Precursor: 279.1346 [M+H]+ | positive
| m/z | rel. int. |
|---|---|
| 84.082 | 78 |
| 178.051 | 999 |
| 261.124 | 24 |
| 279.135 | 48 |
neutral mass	278.1267
formula	C14H18N2O4
fragments	178.051 C9H8NO3+, 84.082 C5H10N+
groups	amide, alcohol, benzene ring
smiles	CN(C(=O)c1cccc(OCC(N)=O)c1)C1(CO)CC1
name	3-(carbamoylmethoxy)-N-[1-(hydroxymethyl)cyclopropyl]-N-methylbenzamide
instrument	Bruker timsTOF Pro 2
collision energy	20 eV
ccs	162.6
